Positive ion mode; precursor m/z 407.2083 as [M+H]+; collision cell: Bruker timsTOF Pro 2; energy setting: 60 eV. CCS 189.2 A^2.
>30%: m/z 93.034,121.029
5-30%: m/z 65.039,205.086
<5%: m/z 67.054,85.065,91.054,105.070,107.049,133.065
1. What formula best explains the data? C23H26N4O3
2. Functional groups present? amide; benzene ring; pyridine; piperidine
3. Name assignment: 1-{3-[(oxolan-2-yl)methoxy]benzoyl}-3-{[1,2,4]triazolo[4,3-a]pyridin-3-yl}piperidine
4. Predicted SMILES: O=C(c1cccc(OCC2CCCO2)c1)N1CCCC(c2nnc3ccccn23)C1
